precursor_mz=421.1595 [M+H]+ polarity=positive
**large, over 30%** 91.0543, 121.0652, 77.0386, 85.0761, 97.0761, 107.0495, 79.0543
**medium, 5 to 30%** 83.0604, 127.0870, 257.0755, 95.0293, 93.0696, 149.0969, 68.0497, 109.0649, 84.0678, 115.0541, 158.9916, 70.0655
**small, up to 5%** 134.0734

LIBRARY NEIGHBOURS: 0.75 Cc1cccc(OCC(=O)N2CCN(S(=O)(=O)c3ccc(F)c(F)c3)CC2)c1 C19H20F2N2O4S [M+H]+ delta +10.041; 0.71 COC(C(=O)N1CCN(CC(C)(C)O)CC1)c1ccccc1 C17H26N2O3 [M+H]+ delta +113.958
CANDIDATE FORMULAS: C21H25FN2O4S (+0.8 ppm), C13H29FN4O6S2 (+2.3 ppm), C18H32ClF3OS2 (-3.1 ppm), C26H22F2O3 (-3.5 ppm), C12H25FN4O11 (+4.4 ppm); 187 CHNOPSFCl formulas within 10 ppm
FORMULA: C21H25FN2O4S
FRAGMENTS: 121.0652 C8H9O+, 107.0495 C7H7O+, 97.0761 C5H9N2+, 91.0543 C7H7+, 85.0761 C4H9N2+, 83.0604 C4H7N2+, 79.0543 C6H7+, 77.0386 C6H5+
RDBE: 10
SMILES: CC(C)c1ccccc1OCC(=O)N1CCN(S(=O)(=O)c2ccc(F)cc2)CC1
NAME: 1-[4-(4-fluorobenzenesulfonyl)piperazin-1-yl]-2-[2-(propan-2-yl)phenoxy]ethan-1-one
INSTRUMENT: Bruker timsTOF Pro 2
COLLISION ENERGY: 60 eV
CCS: 202.1
